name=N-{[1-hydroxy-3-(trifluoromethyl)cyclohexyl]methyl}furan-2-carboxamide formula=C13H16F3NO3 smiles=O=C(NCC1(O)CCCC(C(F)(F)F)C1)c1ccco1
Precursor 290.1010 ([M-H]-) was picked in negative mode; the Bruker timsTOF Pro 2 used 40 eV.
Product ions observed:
INTENSE, over 30%: m/z 145.047 [C7H7F2O-], 156.063 [C8H8F2N-], 252.084 [C13H12F2NO2-]
MODERATE, 5 to 30%: m/z 67.019 [C4H3O-], 124.040 [C6H6NO2-], 134.061 [C8H8NO-], 165.053 [C7H8F3O-], 184.059 [C6H9F3NO2-]
